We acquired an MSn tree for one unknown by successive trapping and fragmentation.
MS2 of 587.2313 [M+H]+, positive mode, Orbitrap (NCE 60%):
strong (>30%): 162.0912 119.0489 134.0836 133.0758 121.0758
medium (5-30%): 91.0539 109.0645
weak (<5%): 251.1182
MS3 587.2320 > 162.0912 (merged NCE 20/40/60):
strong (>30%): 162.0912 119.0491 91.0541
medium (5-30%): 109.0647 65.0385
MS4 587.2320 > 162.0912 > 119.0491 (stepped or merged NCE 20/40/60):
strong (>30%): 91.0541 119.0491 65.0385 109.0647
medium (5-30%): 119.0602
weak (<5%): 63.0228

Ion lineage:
C32H35N4O5S+ -(C22H23N3O4S)-> C10H12NO+ -(C2H5N)-> C8H7O+
Q: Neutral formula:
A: C32H34N4O5S
Q: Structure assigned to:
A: Orexin 2 Receptor Agonist
Q: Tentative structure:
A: COc1ccc(-c2cccc(C(=O)N(C)C)c2)cc1S(=O)(=O)Nc1cccc(NCCNC(=O)c2cccc(C)c2)c1
